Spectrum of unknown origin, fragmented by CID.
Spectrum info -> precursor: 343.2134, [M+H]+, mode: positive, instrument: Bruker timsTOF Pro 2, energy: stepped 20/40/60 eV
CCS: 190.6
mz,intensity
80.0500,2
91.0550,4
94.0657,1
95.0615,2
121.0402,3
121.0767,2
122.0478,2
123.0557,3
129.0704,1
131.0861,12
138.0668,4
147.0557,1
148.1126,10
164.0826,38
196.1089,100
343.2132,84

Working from [M+H]+: M = 343.2134 - 1.0073 = 342.2061 Da.
Got 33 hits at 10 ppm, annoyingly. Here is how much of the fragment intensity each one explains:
C19H26N4O2 +1.6 ppm, 99%
C16H27FN4O3 -1.7 ppm, 99%
C14H27ClN8 +4.1 ppm, 96%
C16H30N4O2S -8.3 ppm, 97%
Fragment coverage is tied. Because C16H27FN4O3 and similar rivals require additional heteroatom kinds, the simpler C19H26N4O2 is chosen (+1.6 ppm; RDBE 9).
Fragment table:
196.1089 C9H14N3O2+, loss of C10H13N
164.0826 C8H10N3O+, loss of C11H17NO
148.1126 C10H14N+, loss of C9H13N3O2
131.0861 C10H11+, loss of C9H16N4O2
91.0550 C7H7+, loss of C12H20N4O2; benzyl/tropylium
Give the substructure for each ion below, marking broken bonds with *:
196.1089 *C(=O)Nc1c(C)nn(CCOC)c1C
164.0826 *CCn1nc(C)c(NC(*)=O)c1C
148.1126 *N1Cc2ccccc2C1CC
131.0861 *Cc1ccccc1C(*)CC
Record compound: 1-ethyl-N-[1-(2-methoxyethyl)-3,5-dimethyl-1H-pyrazol-4-yl]-2,3-dihydro-1H-isoindole-2-carboxamide [C19H26N4O2] C(=O)(Nc1c(C)nn(CCOC)c1C)N1Cc2ccccc2C1CC
